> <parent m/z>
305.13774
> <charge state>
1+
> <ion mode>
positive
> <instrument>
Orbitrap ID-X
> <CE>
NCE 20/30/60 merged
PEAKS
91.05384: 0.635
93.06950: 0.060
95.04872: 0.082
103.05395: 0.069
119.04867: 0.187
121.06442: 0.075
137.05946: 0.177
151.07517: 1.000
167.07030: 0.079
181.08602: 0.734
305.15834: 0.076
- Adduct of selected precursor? [M+H]+
- Monoisotopic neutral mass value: 304.1311
- Base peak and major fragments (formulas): 181.08602 C10H13O3+; 151.07517 C9H11O2+; 137.05946 C8H9O2+; 119.04867 C8H7O+; 91.05384 C7H7+
- Formula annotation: C17H20O5
- Which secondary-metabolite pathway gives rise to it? Shikimates and Phenylpropanoids / Stilbenoids
- What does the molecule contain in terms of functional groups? phenol; methoxy; benzene ring
- Canonical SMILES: COc1cc(CCc2cc(OC)c(O)c(OC)c2)ccc1O
- What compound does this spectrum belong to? Dendrophenol
- Organisms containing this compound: Dendrobium nobile, Dendrobium loddigesii and 25 more
